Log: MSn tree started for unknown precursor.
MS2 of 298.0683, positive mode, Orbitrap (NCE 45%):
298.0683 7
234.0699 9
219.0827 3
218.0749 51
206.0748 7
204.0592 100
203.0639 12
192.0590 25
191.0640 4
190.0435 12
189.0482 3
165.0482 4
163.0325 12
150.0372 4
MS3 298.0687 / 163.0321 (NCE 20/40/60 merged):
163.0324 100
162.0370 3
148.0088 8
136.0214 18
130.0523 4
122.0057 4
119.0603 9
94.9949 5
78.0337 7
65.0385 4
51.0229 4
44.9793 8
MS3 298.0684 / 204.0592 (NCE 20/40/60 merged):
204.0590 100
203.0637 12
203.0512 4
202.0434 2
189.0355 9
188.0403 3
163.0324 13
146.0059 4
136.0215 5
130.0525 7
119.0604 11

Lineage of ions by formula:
C12H16N3O2S2+, minus C4H9NO2S gives C8H7N2S+
C12H16N3O2S2+, minus C2H6O2S gives C10H10N3S+
Adduct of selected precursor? [M+H]+. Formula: C12H15N3O2S2. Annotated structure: S(C)(=O)(=O)C1CN(c2nc(C)nc3scc(C)c23)C1.
